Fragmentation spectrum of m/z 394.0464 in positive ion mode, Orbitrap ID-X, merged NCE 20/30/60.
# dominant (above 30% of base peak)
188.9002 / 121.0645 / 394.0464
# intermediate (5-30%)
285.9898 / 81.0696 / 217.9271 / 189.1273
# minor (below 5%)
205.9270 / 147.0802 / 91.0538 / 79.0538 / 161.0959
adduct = [M+H]+
formula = C18H20BrNO2S
precursor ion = C18H21BrNO2S+
fragments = 285.9898 C11H13BrNOS+, 217.9271 C6H5BrNOS+, 205.9270 C5H5BrNOS+, 189.1273 C13H17O+, 188.9002 C5H2BrOS+, 147.0802 C10H11O+, 121.0645 C8H9O+, 81.0696 C6H9+
diagnostic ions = 91.0538 = benzyl/tropylium
rdbe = 9
groups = amide, methoxy, benzene ring, thiophene, aryl bromide
smiles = COc1ccc(C2CCCCN(C(=O)c3cc(Br)cs3)C2)cc1
